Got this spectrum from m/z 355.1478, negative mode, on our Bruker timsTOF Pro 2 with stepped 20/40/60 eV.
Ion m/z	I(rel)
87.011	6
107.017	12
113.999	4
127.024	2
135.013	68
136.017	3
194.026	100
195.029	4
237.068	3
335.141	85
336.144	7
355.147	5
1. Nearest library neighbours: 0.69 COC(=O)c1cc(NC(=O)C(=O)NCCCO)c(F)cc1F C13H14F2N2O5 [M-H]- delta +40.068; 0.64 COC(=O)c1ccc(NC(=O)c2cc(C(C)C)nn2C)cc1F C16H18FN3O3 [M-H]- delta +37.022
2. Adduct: [M-H]-
3. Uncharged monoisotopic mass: 356.1548
4. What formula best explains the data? C17H22F2N2O4
5. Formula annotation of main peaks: 335.141 C17H20FN2O4-, 194.026 C9H5FNO3-, 135.013 C7H2FNO-
6. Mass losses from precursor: FH (hydrogen fluoride) to 335.141
7. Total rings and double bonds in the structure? 7
8. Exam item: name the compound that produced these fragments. methyl 5-[2-(3,3-dimethylbutanamido)propanamido]-2,4-difluorobenzoate
9. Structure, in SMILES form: COC(=O)c1cc(NC(=O)C(C)NC(=O)CC(C)(C)C)c(F)cc1F
